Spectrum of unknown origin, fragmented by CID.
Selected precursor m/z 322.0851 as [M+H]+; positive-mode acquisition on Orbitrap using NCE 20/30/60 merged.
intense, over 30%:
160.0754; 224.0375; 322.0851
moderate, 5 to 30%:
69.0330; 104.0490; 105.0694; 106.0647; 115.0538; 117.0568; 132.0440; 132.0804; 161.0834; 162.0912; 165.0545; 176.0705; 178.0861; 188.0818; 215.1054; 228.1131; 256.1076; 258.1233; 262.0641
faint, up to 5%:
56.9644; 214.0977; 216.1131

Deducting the [M+H]+ adduct from the precursor gives 322.0851 - 1.0073 = 321.0778 Da.
Got 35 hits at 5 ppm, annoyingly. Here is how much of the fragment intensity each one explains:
C9H16ClN7O2S +1.1 ppm, 93%
C14H15N3O4S -1.6 ppm, 99%
C13H13FN5O2P -3.9 ppm, 91%
Top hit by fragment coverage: C14H15N3O4S [-1.6 ppm, RDBE 9]
With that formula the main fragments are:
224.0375 C10H10NO3S+, loss of C4H6N2O
162.0912 C10H12NO+, loss of C4H4N2O3S
161.0834 C10H11NO+, loss of C4H5N2O3S
160.0754 C10H10NO+, loss of C4H6N2O3S
106.0647 C7H8N+, loss of C7H8N2O4S
Cleaved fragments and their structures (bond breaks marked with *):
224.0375 *S(=O)(=O)c1ccc(N2CCCC2=O)cc1
162.0912 *c1ccc(N2CCCC2=O)cc1
161.0834 *c1ccc(N2CCCC2=O)cc1
160.0754 *c1ccc(N2CCCC2=O)cc1
The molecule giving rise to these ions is O=C1CCCN1c1ccc(S(=O)(=O)Nc2cc(C)on2)cc1 (C14H15N3O4S).
